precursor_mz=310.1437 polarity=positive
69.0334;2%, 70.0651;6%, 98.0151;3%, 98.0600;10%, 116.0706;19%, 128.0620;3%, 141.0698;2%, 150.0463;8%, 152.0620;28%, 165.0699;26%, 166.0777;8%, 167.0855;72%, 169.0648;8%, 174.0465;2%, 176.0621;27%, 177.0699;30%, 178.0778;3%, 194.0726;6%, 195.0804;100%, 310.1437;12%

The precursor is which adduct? [M+H]+. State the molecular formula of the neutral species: C19H19NO3. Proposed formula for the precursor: C19H20NO3+. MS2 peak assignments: 195.0804 C14H11O+, 177.0699 C14H9+, 176.0621 C14H8+, 167.0855 C13H11+, 165.0699 C13H9+, 152.0620 C12H8+, 116.0706 C5H10NO2+, 98.0600 C5H8NO+. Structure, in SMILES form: O=C(O)C1CCN(C(=O)C2CC2c2ccc3ccccc3c2)C1. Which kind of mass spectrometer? Orbitrap ID-X, MSn scans merged into one pseudo-MS2. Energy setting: merged NCE 20/30/40/60.
